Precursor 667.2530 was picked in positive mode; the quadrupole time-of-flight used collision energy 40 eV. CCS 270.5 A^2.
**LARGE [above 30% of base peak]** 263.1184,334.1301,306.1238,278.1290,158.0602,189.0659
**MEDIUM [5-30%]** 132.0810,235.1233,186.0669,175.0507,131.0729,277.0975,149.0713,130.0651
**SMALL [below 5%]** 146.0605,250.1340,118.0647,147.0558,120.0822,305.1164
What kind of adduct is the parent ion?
[2M+H]+
Which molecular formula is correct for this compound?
C18H15N5O2
Precursor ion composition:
C36H31N10O4+
Fragmentation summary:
334.1301 C18H16N5O2+, 186.0669 C10H8N3O+, 175.0507 C9H7N2O2+, 149.0713 C8H9N2O+, 118.0647 C8H8N+
Output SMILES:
Cc1cccc(-n2cc(C(=O)Nc3ccc4c(c3)C(=O)NC4)nn2)c1
Proposed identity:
1-(3-methylphenyl)-N-(3-oxo-2,3-dihydro-1H-isoindol-5-yl)-1H-1,2,3-triazole-4-carboxamide
